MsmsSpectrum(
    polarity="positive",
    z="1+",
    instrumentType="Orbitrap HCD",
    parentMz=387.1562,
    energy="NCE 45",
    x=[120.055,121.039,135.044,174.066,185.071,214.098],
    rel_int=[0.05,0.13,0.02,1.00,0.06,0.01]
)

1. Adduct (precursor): [M+H]+
2. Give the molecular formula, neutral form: C21H18N6O2
3. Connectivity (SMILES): Cc1c(C(=O)N2CC(c3nc(-c4ccncc4)no3)C2)cnn1-c1ccccc1
